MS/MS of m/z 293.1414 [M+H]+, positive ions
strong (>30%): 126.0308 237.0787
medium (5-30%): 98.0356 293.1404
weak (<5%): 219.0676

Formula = C14H17FN4O2
Smiles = CC(C)(C)n1ncn(CC(=O)Nc2ccccc2F)c1=O
Instrument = Bruker timsTOF Pro 2
Collision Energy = 20 eV
Ccs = 170.5
